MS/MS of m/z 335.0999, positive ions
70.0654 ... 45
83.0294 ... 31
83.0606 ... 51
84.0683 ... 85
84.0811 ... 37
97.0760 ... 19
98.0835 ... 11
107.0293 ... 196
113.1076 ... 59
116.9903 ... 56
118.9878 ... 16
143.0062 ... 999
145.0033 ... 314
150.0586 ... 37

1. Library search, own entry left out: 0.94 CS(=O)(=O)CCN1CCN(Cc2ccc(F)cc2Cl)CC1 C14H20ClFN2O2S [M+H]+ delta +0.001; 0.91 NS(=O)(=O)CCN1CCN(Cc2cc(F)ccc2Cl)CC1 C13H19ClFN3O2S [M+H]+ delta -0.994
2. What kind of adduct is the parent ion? [M+H]+
3. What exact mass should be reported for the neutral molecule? 334.0918
4. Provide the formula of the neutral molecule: C14H20ClFN2O2S
5. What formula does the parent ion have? C14H21ClFN2O2S+
6. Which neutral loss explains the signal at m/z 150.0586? C9H9ClFN
7. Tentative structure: CS(=O)(=O)CCN1CCN(Cc2ccc(Cl)c(F)c2)CC1
8. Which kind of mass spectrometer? Bruker timsTOF Pro 2
9. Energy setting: 60 eV
10. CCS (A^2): 170.9
